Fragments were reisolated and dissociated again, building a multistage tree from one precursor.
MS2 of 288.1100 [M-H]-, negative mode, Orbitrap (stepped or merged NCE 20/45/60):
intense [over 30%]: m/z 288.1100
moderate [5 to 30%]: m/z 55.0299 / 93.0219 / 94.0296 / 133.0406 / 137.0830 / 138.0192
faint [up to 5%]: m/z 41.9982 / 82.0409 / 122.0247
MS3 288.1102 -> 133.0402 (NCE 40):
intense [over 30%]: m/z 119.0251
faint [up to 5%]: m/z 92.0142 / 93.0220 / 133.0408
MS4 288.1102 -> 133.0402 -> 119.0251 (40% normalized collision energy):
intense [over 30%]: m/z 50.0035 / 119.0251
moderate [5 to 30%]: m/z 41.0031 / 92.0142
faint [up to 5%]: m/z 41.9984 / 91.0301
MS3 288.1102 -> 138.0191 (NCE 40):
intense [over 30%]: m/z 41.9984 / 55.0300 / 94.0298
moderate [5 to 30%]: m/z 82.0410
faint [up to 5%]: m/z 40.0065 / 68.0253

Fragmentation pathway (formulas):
C13H14N5O3- -(C6H9N3O2)-> C7H5N2O- -(CH2)-> C6H3N2O-
Formula: C13H15N5O3
Smiles: Cn1ncnc1C1COCCN1C(=O)c1ccc(=O)[nH]c1
